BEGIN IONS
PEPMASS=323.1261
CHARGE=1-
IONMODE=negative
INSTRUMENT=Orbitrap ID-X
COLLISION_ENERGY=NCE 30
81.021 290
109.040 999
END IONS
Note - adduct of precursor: [M-H]-. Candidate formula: C16H16N6O2. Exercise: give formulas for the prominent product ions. 109.040 C5H5N2O-. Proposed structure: Cn1cc(-c2cc(CNC(=O)Cn3ncccc3=O)ccn2)cn1.
